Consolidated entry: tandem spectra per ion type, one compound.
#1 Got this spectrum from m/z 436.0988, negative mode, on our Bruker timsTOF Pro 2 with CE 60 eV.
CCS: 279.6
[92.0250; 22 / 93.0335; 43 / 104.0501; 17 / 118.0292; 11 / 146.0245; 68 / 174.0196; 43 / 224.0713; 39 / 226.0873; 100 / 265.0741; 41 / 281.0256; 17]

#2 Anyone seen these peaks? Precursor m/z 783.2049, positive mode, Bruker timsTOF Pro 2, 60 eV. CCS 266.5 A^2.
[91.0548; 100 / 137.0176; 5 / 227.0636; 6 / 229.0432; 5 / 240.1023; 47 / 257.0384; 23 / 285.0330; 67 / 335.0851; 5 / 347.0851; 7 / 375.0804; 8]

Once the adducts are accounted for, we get 391.1006 from 436.0988 as [M+HCOO]-; 391.0988 from 783.2049 as [2M+H]+.
Molecular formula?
C21H17N3O3S
Which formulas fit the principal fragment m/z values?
from the [2M+H]+ precursor, 285.0330 C14H9N2O3S+, 240.1023 C15H14NO2+, 229.0432 C12H9N2OS+, 137.0176 C6H5N2S+, 91.0548 C7H7+
Structure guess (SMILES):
C(Oc1cccc(C(=O)NCc2ccccc2)c1)c1nc(-c2ccsc2)no1
